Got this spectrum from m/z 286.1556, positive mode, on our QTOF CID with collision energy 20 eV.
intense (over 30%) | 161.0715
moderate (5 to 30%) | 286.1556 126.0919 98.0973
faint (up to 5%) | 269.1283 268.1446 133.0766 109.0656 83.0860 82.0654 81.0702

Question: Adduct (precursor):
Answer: [M+H]+
Question: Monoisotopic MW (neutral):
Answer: 285.1477
Question: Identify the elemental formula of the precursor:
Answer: C16H20N3O2+
Question: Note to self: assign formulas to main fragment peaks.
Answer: 268.1446 C16H18N3O+, 161.0715 C9H9N2O+, 126.0919 C7H12NO+, 98.0973 C6H12N+, 83.0860 C6H11+
Question: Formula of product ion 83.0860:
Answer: C6H11+
Question: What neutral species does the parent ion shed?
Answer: H2O (water) to 268.1446
Question: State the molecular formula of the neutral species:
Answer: C16H19N3O2
Question: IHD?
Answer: 9
Question: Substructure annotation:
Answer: amide, primary amine, benzene ring
Question: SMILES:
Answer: NC1CCCCC1C(=O)Nc1ccc(-c2cnco2)cc1
Question: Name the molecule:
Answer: rac-(1R,2S)-2-amino-N-[4-(1,3-oxazol-5-yl)phenyl]cyclohexane-1-carboxamide
